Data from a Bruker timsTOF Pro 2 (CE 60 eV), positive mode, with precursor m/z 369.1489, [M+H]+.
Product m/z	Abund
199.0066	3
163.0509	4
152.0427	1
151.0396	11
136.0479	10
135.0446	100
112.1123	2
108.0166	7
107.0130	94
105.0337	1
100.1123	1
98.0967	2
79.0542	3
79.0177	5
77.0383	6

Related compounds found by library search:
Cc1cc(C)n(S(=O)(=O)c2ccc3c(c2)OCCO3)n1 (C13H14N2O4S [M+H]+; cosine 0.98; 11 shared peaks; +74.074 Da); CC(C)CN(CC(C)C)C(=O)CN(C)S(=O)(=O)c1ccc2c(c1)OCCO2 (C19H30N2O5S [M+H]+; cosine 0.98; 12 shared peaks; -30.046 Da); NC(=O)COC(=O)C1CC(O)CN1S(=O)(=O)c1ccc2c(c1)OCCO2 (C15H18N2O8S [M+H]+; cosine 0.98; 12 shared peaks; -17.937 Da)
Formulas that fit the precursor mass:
C12H25ClF4N4S (-2.3 ppm), C17H24N2O5S (+2.8 ppm), C21H24N2S2 (+9.6 ppm); 94 CHNOPSFCl formulas within 10 ppm
Formula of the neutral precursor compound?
C17H24N2O5S
Determine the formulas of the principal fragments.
199.0066 C8H7O4S+, 135.0446 C8H7O2+, 107.0130 C6H3O2+, 79.0177 C5H3O+, 77.0383 C6H5+
Any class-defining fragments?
77.0383 = phenyl
Anyone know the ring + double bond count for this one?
7
Translate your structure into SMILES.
CN(CC(=O)N1CCCC(C)C1)S(=O)(=O)c1ccc2c(c1)OCCO2
